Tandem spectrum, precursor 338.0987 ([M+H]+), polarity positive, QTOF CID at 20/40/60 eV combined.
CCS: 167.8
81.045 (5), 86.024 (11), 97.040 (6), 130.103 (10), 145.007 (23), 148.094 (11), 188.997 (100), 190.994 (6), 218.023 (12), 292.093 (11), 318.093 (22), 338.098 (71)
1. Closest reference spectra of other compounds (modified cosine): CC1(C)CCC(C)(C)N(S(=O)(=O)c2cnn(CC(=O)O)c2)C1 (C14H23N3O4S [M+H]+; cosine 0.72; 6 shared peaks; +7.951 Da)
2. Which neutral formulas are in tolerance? C12H17F2N3O4S (+1.9 ppm), C17H14F3NO3 (-3.4 ppm), C9H15F4N3O6 (+5.1 ppm), C12H12FN7O4 (-6.1 ppm); 83 CHNOPSFCl formulas within 10 ppm
3. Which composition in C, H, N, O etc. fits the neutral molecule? C12H17F2N3O4S
4. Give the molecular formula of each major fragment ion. 318.093 C12H17FN3O4S+; 292.093 C11H16F2N3O2S+; 218.023 C6H8N3O4S+; 188.997 C5H5N2O4S+; 148.094 C7H12F2N+; 145.007 C4H5N2O2S+; 130.103 C7H13FN+; 97.040 C4H5N2O+
5. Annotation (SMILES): CC1CN(S(=O)(=O)c2cnn(CC(=O)O)c2)CC(C)C1(F)F
